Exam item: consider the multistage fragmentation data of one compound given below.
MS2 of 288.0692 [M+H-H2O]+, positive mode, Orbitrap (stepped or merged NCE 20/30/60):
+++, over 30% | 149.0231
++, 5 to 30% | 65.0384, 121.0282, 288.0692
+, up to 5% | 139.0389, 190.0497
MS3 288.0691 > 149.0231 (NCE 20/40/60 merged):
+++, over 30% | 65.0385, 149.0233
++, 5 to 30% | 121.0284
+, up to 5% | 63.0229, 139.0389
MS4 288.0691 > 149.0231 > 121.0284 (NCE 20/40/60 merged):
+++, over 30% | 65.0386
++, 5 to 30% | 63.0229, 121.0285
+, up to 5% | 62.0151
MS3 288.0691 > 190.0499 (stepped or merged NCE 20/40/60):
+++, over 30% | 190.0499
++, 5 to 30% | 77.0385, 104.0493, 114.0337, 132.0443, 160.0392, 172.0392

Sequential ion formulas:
C15H14NO3S+ -(C7H9NS)-> C8H5O3+ -(CO)-> C7H5O2+
C15H14NO3S+ -(C5H6S)-> C10H8NO3+
Q: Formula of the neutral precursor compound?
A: C15H15NO4S
Q: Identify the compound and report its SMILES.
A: Cc1ccsc1C(O)CNC(=O)c1ccc2c(c1)OCO2
